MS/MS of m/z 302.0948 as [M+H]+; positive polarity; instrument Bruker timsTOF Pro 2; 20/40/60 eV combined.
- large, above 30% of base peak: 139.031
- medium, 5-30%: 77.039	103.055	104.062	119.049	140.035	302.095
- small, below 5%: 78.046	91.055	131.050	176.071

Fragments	139.031 C8H8Cl+, 103.055 C8H7+, 77.039 C6H5+
Formula	C17H16ClNO2
Smiles	Cc1ccc(Cl)cc1CNC(=O)C1COc2ccccc21
